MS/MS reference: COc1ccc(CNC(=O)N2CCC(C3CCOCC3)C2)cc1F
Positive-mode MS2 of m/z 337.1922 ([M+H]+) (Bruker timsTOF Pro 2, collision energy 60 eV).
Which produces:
[(77.039 29);(91.055 5);(95.086 3);(96.037 11);(105.034 18);(109.045 6);(124.033 6);(139.056 100)]
CCS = 187.5
